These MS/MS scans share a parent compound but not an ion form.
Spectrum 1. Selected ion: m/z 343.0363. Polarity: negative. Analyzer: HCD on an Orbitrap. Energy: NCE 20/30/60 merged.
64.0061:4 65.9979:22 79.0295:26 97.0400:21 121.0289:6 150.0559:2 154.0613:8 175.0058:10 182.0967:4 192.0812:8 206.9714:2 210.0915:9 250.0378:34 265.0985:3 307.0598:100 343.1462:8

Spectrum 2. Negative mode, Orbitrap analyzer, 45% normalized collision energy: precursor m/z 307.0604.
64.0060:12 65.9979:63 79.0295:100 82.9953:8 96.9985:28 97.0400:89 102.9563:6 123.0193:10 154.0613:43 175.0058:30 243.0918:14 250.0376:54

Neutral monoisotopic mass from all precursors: 308.0669 from 343.0363 as [M+Cl]-; 308.0677 from 307.0604 as [M-H]-.
FORMULA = C13H13ClN4O3
FRAGMENTS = from the [M+Cl]- precursor, 307.0598 C13H12ClN4O3-, 154.0613 C6H8N3O2-, 97.0400 C4H5N2O-, 79.0295 C4H3N2-
SMILES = Cn1c(NC(=O)Nc2cccc(Cl)c2)cc(=O)n(C)c1=O
